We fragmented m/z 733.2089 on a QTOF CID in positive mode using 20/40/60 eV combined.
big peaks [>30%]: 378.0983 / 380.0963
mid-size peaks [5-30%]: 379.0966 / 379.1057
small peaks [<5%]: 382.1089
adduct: [2M+Na]+
formula: C19H18ClN3O2
